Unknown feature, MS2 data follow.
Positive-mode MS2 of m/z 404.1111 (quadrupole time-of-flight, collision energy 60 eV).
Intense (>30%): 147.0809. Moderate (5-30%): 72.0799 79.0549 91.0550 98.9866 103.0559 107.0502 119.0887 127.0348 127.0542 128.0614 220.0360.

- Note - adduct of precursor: [M+Na]+
- Formula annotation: C19H21F2NO3S
- What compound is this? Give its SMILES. c1(CN(CC)S(=O)(=O)CCc2ccc3c(c2)CCO3)c(F)cccc1F
